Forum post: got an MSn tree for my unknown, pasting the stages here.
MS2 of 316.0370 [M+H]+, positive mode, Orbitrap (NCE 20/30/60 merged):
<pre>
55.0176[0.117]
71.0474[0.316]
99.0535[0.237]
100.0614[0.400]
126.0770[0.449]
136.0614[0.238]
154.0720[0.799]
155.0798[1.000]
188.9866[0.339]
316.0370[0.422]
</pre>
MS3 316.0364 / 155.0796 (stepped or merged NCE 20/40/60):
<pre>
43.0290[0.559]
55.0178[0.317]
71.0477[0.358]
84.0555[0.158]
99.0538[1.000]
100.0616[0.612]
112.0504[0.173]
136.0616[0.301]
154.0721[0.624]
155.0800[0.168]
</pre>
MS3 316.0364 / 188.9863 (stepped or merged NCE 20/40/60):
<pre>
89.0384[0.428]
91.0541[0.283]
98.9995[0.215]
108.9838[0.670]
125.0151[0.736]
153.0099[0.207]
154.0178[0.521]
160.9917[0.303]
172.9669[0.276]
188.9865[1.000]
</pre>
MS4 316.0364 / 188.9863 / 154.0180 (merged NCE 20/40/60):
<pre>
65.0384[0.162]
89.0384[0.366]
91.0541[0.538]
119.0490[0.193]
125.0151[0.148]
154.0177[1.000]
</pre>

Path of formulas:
C11H12Cl2N5O2+, minus C6H3Cl2O gives C5H9N5O+
C11H12Cl2N5O2+, minus C3H5N5O gives C8H7Cl2O+, minus Cl gives C8H7ClO+
1. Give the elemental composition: C11H11Cl2N5O2
2. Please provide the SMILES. CC(Oc1ccc(Cl)cc1Cl)C(=O)Nc1nnn(C)n1
